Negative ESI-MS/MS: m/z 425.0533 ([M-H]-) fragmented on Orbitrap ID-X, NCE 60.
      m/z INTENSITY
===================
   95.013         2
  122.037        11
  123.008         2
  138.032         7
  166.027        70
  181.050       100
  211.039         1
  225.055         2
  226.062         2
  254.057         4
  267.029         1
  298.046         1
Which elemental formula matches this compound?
C18H18O10S
2D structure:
c1(OC)cc(C)cc(O)c1C(=O)c1c(OC)cc(OS(=O)(=O)O)cc1C(=O)OC
